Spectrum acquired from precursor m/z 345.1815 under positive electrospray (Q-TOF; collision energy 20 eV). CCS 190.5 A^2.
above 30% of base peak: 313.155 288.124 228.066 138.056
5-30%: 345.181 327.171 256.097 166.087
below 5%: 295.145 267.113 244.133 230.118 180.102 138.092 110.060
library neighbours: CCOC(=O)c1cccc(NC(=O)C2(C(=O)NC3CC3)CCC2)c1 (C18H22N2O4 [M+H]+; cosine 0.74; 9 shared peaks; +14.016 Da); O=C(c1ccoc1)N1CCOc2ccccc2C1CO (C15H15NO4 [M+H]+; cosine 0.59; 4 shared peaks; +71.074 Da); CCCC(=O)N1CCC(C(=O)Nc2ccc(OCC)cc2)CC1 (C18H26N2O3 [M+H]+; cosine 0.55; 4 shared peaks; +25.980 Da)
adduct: [M+H]+
neutral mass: 344.1736
formula: C19H24N2O4
fragments: 327.171 C19H23N2O3+, 313.155 C18H21N2O3+, 288.124 C16H18NO4+, 228.066 C13H10NO3+, 138.056 C7H8NO2+
rdbe: 9
groups: ester, amide, methoxy, benzene ring
smiles: COC(=O)c1cc(NC(=O)C2(C(=O)NC3CC3)CCC2)cc(C)c1C
